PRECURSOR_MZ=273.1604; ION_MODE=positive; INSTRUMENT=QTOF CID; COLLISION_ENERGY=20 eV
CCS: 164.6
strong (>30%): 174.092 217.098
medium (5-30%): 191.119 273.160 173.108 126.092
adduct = [M+H]+
candidate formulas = C16H20N2O2 (+2.4 ppm), C13H24ClF3 (+4.6 ppm), C11H20F4N2O (+7.2 ppm), C9H17FN8O (+8.0 ppm); 13 CHNOPSFCl formulas within 10 ppm
formula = C16H20N2O2
smiles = O=C(CC1CC1)NCCN1CCc2ccccc2C1=O
